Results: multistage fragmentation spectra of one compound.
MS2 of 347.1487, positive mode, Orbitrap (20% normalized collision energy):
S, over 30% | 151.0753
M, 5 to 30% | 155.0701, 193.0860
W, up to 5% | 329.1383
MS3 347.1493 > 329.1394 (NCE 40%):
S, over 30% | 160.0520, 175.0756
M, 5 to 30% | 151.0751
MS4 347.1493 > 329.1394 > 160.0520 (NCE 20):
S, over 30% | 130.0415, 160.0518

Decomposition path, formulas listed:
C19H23O6+ -(H2O)-> C19H21O5+ -(C9H13O3)-> C10H8O2+
- Which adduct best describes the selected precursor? [M+H]+
- Give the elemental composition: C19H22O6
- Biosynthesis-based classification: Shikimates and Phenylpropanoids > Flavonoids > Chalcones
- What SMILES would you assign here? COc1cc(O)c(C(=O)CCc2ccc(OC)c(OC)c2)c(OC)c1
- Compound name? 3-(3,4-dimethoxyphenyl)-1-(2-hydroxy-4,6-dimethoxyphenyl)propan-1-one
